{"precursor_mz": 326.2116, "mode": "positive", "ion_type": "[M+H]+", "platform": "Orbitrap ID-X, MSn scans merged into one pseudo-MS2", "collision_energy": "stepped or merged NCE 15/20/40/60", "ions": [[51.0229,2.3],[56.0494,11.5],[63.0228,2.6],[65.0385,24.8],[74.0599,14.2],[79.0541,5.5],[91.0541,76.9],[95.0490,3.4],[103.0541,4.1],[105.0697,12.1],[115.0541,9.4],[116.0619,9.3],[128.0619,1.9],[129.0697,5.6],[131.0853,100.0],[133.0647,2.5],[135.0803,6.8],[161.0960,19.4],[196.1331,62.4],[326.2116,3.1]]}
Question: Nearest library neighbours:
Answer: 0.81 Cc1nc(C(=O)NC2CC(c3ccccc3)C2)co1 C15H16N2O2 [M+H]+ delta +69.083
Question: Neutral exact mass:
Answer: 325.2042
Question: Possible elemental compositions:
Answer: C12H29FN5O2P (+0.1 ppm), C21H27NO2 (+0.4 ppm), C15H33Cl2N3 (-2.6 ppm); 11 CHNOPSFCl formulas within 5 ppm
Question: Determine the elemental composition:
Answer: C21H27NO2
Question: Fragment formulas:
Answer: 196.1331 C11H18NO2+; 161.0960 C11H13O+; 131.0853 C10H11+; 105.0697 C8H9+; 91.0541 C7H7+; 74.0599 C3H8NO+; 65.0385 C5H5+; 56.0494 C3H6N+
Question: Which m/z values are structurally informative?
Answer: 91.0541 = benzyl/tropylium
Question: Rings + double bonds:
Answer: 9
Question: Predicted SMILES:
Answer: CCc1ccccc1OCC(O)CNC1CCCc2ccccc21
